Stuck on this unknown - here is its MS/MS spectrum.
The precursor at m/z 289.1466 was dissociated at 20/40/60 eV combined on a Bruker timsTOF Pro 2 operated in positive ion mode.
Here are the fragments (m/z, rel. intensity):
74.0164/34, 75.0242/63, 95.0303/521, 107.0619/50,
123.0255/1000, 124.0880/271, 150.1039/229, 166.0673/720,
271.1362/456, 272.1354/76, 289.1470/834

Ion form [M+H]+; neutral M computed as 289.1466 - 1.0073 = 288.1393.
23 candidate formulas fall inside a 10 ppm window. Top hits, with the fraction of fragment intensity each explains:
C12H18F2N4O2 -1.6 ppm, 98%
C15H17FN4O +2.4 ppm, 98%
C13H22FN2O2P -3.4 ppm, 98%
C9H19F3N4O3 -5.6 ppm, 98%
Tie-break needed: C15H17FN4O = C12H18F2N4O2 on fragment coverage. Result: C15H17FN4O (+2.4 ppm, RDBE 9).
Diagnostic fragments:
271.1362 C15H16FN4+, loss of water (H2O)
166.0673 C9H9FNO+, loss of C6H9N3
123.0255 C7H4FO+, loss of C8H14N4
95.0303 C6H4F+, loss of C9H14N4O
Substructures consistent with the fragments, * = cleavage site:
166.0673 *CCNC(=O)c1ccc(F)cc1
123.0255 *C(=O)c1ccc(F)cc1
95.0303 *c1ccc(F)cc1
Pretty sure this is Cc1cc(C)nc(NCCNC(=O)c2ccc(F)cc2)n1 - formula checks out as C15H17FN4O.
